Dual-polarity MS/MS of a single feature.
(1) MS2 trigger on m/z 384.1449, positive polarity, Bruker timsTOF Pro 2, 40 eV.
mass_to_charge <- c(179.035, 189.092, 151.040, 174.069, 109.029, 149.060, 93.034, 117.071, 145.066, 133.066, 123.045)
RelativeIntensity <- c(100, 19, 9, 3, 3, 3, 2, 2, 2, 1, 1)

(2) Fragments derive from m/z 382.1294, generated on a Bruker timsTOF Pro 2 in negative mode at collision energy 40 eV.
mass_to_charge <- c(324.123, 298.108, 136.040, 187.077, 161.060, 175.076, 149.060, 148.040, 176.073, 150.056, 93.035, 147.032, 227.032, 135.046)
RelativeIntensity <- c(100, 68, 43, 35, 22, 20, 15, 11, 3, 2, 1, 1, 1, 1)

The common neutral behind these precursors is 383.1376 from 384.1449 as [M+H]+, 383.1367 from 382.1294 as [M-H]-.
What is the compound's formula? C21H21NO6. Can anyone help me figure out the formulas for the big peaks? from the [M-H]- precursor, 324.123 C19H18NO4-, 298.108 C17H16NO4-, 187.077 C12H11O2-, 161.060 C10H9O2-, 136.040 C7H6NO2-. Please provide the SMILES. N1(C(=O)c2cccc(OCC(=O)O)c2)CCCC1c1cccc2c1OCCO2. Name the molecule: 2-{3-[2-(2,3-dihydro-1,4-benzodioxin-5-yl)pyrrolidine-1-carbonyl]phenoxy}acetic acid.
